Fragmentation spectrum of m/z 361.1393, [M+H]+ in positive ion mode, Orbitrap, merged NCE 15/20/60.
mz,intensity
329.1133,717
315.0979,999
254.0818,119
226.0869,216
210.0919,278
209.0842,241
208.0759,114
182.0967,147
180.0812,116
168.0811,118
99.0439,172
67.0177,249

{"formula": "C18H20N2O6", "smiles": "CCOC(=O)C1=C(C)NC(C)=C(C(=O)OC)C1c1cccc([N+](=O)[O-])c1", "name": "nitrendipine"}
